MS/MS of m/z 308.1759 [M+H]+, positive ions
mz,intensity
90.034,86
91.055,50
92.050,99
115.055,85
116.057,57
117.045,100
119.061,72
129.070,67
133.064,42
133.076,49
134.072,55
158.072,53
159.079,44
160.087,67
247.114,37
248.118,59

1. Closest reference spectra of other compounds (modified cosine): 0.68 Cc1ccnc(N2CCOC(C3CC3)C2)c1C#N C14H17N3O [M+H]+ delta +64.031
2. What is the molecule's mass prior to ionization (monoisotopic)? 307.1685
3. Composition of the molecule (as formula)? C19H21N3O
4. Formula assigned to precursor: C19H22N3O+
5. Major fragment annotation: 119.061 C7H7N2+, 117.045 C7H5N2+, 115.055 C9H7+, 92.050 C6H6N+, 90.034 C6H4N+
6. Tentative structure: Cc1ccc(C2CN(c3nc(C)ccc3C#N)CCO2)c(C)c1
7. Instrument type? Bruker timsTOF Pro 2
8. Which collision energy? 60 eV
9. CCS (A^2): 172.8
